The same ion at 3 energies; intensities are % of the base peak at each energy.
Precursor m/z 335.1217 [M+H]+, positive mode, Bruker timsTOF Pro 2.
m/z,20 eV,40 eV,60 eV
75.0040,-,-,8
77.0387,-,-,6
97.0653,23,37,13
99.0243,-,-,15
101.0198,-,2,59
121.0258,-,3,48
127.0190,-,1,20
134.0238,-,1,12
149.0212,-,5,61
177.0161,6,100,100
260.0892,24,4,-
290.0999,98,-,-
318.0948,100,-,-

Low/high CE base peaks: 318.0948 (C14H15F3NO4+) / 177.0161 (C7H4F3O2+).
Question: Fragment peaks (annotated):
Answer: 318.0948 C14H15F3NO4+, 290.0999 C13H15F3NO3+, 260.0892 C12H13F3NO2+, 177.0161 C7H4F3O2+, 149.0212 C6H4F3O+, 134.0238 C7H4NO2+, 121.0258 C5H4F3+, 101.0198 C5H3F2+
Question: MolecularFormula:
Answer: C14H17F3N2O4
Question: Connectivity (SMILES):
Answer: Cc1cc(C(=O)NCC2(C(N)=O)CCOCC2)c(C(F)(F)F)o1
